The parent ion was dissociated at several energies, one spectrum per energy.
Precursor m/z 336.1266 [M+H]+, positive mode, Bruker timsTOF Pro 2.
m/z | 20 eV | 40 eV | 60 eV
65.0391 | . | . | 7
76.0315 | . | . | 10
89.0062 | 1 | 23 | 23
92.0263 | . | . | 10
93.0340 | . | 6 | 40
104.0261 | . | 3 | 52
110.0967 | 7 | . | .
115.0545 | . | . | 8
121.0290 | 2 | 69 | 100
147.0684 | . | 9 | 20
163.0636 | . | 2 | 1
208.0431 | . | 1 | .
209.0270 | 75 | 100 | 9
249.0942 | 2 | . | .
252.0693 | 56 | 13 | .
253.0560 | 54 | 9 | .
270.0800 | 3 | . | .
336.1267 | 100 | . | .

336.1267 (C17H22NO4S+) dominates at low energy and 121.0290 (C7H5O2+) at high energy.
Question: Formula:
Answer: C17H21NO4S
Question: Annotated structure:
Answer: N1(C(=O)c2ccc(S(=O)(=O)C3CC3)cc2)CCOCC2(CC2)C1
